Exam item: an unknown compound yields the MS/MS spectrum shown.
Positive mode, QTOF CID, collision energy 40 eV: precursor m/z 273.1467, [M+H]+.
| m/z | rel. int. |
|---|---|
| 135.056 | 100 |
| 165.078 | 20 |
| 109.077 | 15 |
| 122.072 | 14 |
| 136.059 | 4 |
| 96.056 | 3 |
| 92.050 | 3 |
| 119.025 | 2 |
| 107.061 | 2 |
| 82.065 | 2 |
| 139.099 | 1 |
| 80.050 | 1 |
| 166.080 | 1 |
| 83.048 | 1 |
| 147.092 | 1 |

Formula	C13H16N6O
Smiles	Cc1ccc(NC(=O)NC2CCc3ncnn3C2)cn1
